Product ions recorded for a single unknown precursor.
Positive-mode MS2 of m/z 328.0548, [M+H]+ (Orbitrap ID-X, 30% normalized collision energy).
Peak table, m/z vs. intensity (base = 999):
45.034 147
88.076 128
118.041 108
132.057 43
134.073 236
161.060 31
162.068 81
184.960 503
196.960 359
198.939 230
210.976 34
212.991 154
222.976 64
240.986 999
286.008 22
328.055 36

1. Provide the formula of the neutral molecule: C14H18BrNO3
2. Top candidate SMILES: CCCOc1ccc(Br)cc1C(=O)N1CCOCC1
3. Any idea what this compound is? (5-bromo-2-propoxyphenyl)(morpholin-4-yl)methanone
